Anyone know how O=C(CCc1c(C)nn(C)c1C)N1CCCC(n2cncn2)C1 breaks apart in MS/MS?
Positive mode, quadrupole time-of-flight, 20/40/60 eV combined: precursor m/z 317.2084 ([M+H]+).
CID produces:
|| M/Z || I ||
|| 317.209 || 999 ||
|| 123.092 || 804 ||
|| 84.081 || 443 ||
|| 165.103 || 307 ||
|| 111.092 || 83 ||
|| 248.176 || 71 ||
|| 153.114 || 33 ||
